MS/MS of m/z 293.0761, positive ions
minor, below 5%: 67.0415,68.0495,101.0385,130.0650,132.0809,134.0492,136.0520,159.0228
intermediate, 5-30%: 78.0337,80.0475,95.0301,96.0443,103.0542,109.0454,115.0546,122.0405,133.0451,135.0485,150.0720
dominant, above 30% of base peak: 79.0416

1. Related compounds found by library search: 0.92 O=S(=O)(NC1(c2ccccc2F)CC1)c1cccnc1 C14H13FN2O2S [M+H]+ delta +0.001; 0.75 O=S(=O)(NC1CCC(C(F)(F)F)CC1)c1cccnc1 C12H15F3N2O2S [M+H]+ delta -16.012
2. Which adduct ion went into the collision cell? [M+H]+
3. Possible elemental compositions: C22H9F (0.0 ppm), C14H13FN2O2S (+2.2 ppm), C11H12ClF3N4 (-4.9 ppm); 54 CHNOPSFCl formulas within 10 ppm
4. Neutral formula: C14H13FN2O2S
5. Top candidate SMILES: O=S(=O)(NC1(c2cccc(F)c2)CC1)c1cccnc1
6. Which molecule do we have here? N-[1-(3-fluorophenyl)cyclopropyl]pyridine-3-sulfonamide
7. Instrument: Bruker timsTOF Pro 2
8. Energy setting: 60 eV
9. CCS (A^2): 159.9
